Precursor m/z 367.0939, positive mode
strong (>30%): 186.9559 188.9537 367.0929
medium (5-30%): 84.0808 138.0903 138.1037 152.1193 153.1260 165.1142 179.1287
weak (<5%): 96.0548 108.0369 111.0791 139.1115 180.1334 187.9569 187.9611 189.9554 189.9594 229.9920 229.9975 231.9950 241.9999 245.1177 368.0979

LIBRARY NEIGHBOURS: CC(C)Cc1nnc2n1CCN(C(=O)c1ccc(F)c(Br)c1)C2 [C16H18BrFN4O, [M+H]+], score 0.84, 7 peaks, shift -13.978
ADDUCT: [M+H]+
FORMULA: C16H20BrFN4
SMILES: CC(C)Cc1nnc2n1CCN(Cc1ccc(F)c(Br)c1)C2
INSTRUMENT: Bruker timsTOF Pro 2
COLLISION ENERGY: 40 eV
CCS: 182.1
